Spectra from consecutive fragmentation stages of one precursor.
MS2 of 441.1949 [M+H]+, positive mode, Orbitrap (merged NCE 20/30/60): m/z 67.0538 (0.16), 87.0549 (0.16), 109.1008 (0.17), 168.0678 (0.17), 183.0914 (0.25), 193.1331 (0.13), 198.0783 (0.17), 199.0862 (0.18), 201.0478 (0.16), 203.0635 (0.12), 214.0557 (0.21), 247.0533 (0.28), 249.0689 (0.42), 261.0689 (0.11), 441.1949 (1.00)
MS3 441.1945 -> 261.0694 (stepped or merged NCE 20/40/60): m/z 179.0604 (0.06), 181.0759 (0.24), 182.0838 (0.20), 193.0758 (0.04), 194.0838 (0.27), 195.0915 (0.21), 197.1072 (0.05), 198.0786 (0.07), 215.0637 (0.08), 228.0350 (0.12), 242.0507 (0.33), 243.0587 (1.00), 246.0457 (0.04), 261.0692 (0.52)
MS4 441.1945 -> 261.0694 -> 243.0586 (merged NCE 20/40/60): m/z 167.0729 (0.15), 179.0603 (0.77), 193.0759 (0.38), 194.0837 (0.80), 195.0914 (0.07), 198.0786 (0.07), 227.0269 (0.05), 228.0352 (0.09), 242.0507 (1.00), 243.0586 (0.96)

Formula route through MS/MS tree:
C23H29N4O3S+ -(C10H16N2O)-> C13H13N2O2S+ -(H2O)-> C13H11N2OS+
{"formula": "C23H28N4O3S", "smiles": "Cc1ccc(N2CN(CC(=O)NCCC3=CCCCC3)S(=O)(=O)c3cccnc32)cc1"}
